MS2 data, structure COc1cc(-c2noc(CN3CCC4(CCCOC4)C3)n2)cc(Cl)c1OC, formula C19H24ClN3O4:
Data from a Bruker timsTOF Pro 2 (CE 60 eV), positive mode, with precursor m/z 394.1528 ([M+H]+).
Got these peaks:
short, up to 5%	77.0391 [C6H5+], 81.0706 [C6H9+]
medium, 5 to 30%	83.0862 [C6H11+], 91.0546 [C7H7+], 93.0705 [C7H9+]
tall, over 30%	111.0810 [C7H11O+], 154.1235 [C9H16NO+]
